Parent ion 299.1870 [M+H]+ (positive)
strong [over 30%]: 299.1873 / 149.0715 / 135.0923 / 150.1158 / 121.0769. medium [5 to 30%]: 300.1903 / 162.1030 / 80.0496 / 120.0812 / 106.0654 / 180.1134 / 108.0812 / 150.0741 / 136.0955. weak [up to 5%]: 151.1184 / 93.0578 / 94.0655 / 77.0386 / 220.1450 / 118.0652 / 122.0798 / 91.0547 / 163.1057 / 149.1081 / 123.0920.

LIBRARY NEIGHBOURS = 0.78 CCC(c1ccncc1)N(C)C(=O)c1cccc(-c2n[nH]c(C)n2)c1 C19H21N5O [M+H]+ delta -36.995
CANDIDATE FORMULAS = C17H22N4O (+1.2 ppm), C12H28FN2O3P (-8.2 ppm), C13H28ClFN2O2 (-8.8 ppm); 17 CHNOPSFCl formulas within 10 ppm
FORMULA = C17H22N4O
FRAGMENTS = 150.1158 C9H14N2+, 149.0715 C8H9N2O+, 135.0923 C8H11N2+
RDBE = 9
SMILES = CCC(c1ccncc1)N(C)C(=O)c1cc2n(n1)CCCC2
INSTRUMENT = Bruker timsTOF Pro 2
COLLISION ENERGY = stepped 20/40/60 eV
CCS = 179.6
